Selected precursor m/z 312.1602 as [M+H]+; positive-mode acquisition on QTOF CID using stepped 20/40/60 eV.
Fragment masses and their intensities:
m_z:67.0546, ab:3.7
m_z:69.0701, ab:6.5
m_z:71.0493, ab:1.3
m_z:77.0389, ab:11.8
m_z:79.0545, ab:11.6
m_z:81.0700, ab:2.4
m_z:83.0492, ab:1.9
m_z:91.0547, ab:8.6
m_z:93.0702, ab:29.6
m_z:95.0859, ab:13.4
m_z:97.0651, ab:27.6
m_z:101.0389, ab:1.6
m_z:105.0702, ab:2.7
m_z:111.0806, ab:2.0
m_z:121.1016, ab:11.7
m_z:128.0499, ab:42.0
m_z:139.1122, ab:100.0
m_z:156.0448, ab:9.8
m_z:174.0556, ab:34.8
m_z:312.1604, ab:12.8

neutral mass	311.1521
formula	C19H21NO3
smiles	CC1(C)C2OCCCC2C1OC(=O)c1nccc2ccccc12
name	8,8-dimethyl-2-oxabicyclo[4.2.0]octan-7-yl isoquinoline-1-carboxylate
